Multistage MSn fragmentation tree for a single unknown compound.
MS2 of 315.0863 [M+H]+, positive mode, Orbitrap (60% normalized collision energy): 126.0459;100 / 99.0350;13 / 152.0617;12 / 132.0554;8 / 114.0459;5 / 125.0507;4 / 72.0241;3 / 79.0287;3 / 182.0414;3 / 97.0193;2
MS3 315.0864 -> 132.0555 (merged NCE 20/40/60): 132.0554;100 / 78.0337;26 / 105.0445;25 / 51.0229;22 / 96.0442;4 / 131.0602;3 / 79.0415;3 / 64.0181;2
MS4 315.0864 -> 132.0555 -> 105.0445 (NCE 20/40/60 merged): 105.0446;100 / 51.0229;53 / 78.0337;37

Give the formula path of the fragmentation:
C13H11F4N4O+ -(C6H5F4NO)-> C7H6N3+ -(CHN)-> C6H5N2+
Question: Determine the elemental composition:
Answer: C13H10F4N4O
Question: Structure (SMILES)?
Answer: Fc1cncnc1N1CC(Oc2ccnc(C(F)(F)F)c2)C1
